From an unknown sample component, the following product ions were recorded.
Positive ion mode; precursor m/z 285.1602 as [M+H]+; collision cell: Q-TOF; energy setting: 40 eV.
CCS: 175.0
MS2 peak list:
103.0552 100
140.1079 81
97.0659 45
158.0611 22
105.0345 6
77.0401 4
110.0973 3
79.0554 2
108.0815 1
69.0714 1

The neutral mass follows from [M+H]+ as 285.1602 - 1.0073 = 284.1529 Da.
With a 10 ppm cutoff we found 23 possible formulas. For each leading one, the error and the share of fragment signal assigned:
C8H22FN6O2P +1.2 ppm, 59%
C17H20N2O2 +1.6 ppm, 98%
C14H21FN2O3 -2.5 ppm, 91%
C7H18F2N8O2 +3.0 ppm, 66%
C10H17FN8O +7.0 ppm, 91%
Looks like C17H20N2O2 is the answer: fragments fit, +1.6 ppm, RDBE 9.
Given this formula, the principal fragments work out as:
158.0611 C10H8NO+, loss of C7H13NO
140.1079 C8H14NO+, loss of C9H7NO
110.0973 C7H12N+, loss of C10H9NO2
97.0659 C6H9O+, loss of C11H12N2O
77.0401 C6H5+, loss of C11H16N2O2; phenyl
Bond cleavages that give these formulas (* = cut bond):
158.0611 *Cc1ncc(-c2ccccc2)o1
140.1079 *CN1CCC2(CCOC2)C1
77.0401 *c1ccccc1
Spectrum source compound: c1ccc(-c2cnc(CN3CCC4(CCOC4)C3)o2)cc1, C17H20N2O2.
